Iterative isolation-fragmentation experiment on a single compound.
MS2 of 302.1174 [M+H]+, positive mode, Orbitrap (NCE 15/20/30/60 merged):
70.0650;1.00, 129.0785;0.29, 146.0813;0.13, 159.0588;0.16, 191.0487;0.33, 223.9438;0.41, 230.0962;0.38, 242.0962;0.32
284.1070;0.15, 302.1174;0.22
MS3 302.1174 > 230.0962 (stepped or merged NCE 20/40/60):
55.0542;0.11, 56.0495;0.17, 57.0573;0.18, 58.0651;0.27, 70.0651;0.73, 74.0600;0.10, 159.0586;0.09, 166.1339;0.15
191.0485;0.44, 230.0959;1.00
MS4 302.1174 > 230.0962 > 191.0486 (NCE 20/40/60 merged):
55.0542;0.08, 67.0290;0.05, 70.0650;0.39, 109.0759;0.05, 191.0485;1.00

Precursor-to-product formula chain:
C12H20N3O4S+ -(C3H4O2)-> C9H16N3O2S+
1. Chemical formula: C12H19N3O4S
2. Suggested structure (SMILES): CC(C)c1ncc(S(=O)(=O)N(CCC(=O)O)C2CC2)[nH]1
